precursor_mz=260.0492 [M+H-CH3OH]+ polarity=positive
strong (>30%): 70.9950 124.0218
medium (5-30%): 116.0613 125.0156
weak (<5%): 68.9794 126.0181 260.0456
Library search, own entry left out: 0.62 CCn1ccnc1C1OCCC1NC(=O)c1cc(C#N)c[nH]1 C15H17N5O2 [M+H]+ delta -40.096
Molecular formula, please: C13H13N3O3S
Annotated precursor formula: C12H10N3O2S+
Assigned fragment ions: 124.0218 C6H6NS+, 68.9794 C3HS+
2D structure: COC(C)c1nc(Cn2c(=O)oc3cccnc32)cs1
MS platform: Bruker timsTOF Pro 2
Collision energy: 20/40/60 eV combined
Collision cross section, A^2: 152.2
